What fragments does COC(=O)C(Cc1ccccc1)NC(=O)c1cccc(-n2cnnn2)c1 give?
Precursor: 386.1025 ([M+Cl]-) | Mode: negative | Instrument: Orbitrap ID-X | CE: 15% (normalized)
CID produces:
strong (>30%): 350.124
medium (5-30%): 386.101 322.119 318.099
weak (<5%): 336.110
